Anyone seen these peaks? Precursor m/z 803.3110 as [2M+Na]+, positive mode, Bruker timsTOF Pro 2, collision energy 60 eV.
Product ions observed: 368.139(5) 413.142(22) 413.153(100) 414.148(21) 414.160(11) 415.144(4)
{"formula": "C20H26N2O4S"}
